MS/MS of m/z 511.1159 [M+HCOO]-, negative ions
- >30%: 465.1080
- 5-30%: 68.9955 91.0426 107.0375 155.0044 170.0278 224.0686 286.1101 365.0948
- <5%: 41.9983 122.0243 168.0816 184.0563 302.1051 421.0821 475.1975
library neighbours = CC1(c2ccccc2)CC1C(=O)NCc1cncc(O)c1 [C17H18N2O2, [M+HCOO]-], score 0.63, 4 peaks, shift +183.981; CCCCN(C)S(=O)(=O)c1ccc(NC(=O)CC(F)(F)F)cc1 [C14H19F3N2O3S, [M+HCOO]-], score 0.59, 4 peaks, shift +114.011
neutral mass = 466.1174
candidate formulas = C22H21F3N2O4S (+0.6 ppm), C11H21ClF6N6O5 (+2.3 ppm), C15H25ClF2N2O10 (+2.4 ppm); 195 CHNOPSFCl formulas within 5 ppm
formula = C22H21F3N2O4S
fragments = 465.1080 C22H20F3N2O4S-; 224.0686 C12H9F3N-; 170.0278 C7H8NO2S-; 91.0426 C6H5N-; 68.9955 CF3-
neutral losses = CH2O2 (formic acid from the adduct) to 465.1080
class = Anilides
groups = amide, sulfone, alcohol, benzene ring, trifluoromethyl
smiles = Cc1c(C(=O)Nc2ccc(S(C)(=O)=O)cc2)cn(CCO)c1-c1ccccc1C(F)(F)F
name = Esaxerenone
instrument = Orbitrap ID-X, MSn scans merged into one pseudo-MS2
collision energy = NCE 15/20/40/60 merged
